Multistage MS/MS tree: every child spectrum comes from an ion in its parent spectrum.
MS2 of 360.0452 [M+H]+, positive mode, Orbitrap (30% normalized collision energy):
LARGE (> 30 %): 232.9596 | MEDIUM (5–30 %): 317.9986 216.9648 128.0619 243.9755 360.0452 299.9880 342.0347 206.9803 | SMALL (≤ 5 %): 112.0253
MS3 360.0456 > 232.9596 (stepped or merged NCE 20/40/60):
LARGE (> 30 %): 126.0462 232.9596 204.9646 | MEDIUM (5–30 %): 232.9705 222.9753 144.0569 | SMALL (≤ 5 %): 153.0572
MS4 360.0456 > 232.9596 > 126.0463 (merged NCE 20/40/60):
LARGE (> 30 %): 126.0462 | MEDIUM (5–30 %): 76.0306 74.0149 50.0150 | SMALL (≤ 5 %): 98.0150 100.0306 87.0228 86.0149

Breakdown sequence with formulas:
C15H15BrN5O+ -(C4H9N5)-> C11H6BrO+ -(CBrO)-> C10H6+
1. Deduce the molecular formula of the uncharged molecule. C15H14BrN5O
2. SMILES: CCCn1nnc(NC(=O)c2cccc3c(Br)cccc23)n1
